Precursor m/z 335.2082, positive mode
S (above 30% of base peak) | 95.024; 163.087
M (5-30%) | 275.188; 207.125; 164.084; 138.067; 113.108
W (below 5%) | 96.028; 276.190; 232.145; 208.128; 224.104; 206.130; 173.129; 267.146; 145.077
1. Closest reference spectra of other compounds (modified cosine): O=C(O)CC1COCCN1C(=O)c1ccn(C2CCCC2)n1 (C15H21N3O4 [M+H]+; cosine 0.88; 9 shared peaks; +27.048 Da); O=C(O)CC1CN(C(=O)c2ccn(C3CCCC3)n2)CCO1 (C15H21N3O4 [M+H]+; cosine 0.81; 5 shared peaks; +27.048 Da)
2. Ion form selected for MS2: [M+H]+
3. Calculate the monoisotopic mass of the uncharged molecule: 334.2005
4. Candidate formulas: C17H26N4O3 (+1.3 ppm), C15H31N2O4P (-3.7 ppm), C15H23FN8 (-6.1 ppm), C15H25F3N4O (+8.6 ppm); 20 CHNOPSFCl formulas within 10 ppm
5. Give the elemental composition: C17H26N4O3
6. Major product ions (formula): 275.188 C15H23N4O+; 207.125 C10H15N4O+; 163.087 C9H11N2O+; 138.067 C6H8N3O+; 113.108 C6H13N2+; 95.024 C4H3N2O+
7. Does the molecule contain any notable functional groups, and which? carboxylic acid, amide, tertiary amine, piperazine, pyrazole
8. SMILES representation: CC(CC(=O)O)N1CCN(C(=O)c2ccnn2C2CCCC2)CC1
9. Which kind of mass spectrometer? Bruker timsTOF Pro 2
10. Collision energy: 40 eV
11. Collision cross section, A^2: 186.5
